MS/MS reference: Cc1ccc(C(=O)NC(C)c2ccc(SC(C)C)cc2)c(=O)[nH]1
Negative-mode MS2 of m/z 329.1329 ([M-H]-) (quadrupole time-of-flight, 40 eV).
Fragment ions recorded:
- + up to 5%: 134.006; 286.079 [C15H14N2O2S-]; 329.132 [C18H21N2O2S-]; 107.038 [C6H5NO-]; 135.031 [C7H5NO2-]
- ++ 5 to 30%: 151.046 [C8H9NS-]; 108.045 [C6H6NO-]
- +++ over 30%: 136.023; 150.038 [C8H8NS-]; 271.054 [C14H11N2O2S-]
